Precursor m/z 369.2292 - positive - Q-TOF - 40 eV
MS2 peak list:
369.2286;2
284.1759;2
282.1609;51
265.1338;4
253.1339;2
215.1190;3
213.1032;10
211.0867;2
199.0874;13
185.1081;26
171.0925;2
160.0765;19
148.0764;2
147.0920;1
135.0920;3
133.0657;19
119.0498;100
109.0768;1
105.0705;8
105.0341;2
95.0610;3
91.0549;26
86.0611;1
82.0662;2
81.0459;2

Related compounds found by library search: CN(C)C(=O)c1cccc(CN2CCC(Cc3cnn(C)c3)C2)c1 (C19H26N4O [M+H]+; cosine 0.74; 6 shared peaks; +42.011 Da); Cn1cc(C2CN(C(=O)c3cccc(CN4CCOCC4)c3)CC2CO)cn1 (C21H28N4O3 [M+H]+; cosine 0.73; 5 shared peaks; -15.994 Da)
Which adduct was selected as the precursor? [M+H]+
Candidate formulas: C21H28N4O2 (+1.9 ppm), C14H33FN6S2 (+7.4 ppm), C13H29FN6O5 (+9.7 ppm); 41 CHNOPSFCl formulas within 10 ppm
Write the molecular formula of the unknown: C21H28N4O2
MS2 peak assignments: 282.1609 C17H20N3O+; 213.1032 C13H13N2O+; 199.0874 C12H11N2O+; 185.1081 C12H13N2+; 160.0765 C10H10NO+; 133.0657 C9H9O+; 119.0498 C8H7O+; 91.0549 C7H7+
Assigned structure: Cn1cc(CC2CCN(C(=O)c3cccc(CN4CCOCC4)c3)C2)cn1
